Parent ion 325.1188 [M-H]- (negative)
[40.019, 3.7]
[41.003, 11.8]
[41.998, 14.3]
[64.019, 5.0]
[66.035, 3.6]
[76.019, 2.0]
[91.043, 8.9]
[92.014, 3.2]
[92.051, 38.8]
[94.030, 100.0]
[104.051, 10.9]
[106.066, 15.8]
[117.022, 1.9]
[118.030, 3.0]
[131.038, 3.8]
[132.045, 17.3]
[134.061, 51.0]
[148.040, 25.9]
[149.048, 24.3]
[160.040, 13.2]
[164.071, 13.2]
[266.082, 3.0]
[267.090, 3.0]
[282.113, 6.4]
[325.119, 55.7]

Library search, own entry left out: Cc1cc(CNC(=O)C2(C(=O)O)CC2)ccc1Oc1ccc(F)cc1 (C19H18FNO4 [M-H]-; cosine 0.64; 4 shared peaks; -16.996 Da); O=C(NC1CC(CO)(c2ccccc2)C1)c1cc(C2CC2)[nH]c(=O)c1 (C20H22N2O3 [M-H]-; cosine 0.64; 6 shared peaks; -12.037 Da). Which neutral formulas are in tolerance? C10H22N4O6S (+0.2 ppm), C13H19ClN6O2 (+0.8 ppm), C18H18N2O4 (-1.8 ppm), C18H21ClF2O (+3.6 ppm), C13H21F3N2O2S (-4.6 ppm); 28 CHNOPSFCl formulas within 5 ppm. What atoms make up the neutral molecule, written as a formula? C18H18N2O4. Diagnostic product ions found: 41.998 = cyanate. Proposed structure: COc1cc(=O)n2c(c1C(=O)Nc1ccc(C(C)=O)cc1)CCC2. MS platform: Orbitrap ID-X, MSn scans merged into one pseudo-MS2. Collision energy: NCE 20/30/40/45/60 merged.
